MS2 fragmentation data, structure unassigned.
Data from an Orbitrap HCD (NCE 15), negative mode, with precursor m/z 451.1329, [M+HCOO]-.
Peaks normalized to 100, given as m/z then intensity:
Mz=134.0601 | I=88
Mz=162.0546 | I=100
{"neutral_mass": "406.1351", "precursor_ion": "C24H23N2O5S-", "formula": "C23H22N2O3S", "rdbe": "14", "groups": "amide, methoxy, benzene ring, indole, thiophene", "smiles": "COc1ccccc1OCC(=O)N(C)C(c1cccs1)c1c[nH]c2ccccc12"}
